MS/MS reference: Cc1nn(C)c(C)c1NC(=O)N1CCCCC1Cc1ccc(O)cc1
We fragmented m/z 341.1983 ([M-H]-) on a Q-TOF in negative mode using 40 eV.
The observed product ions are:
<5%: 132.058 [C7H6N3-] | 5-30%: 106.042 [C5H4N3-] / 216.103 [C13H14NO2-] | >30%: 190.124 [C12H16NO-]
Ion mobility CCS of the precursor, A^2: 187.4
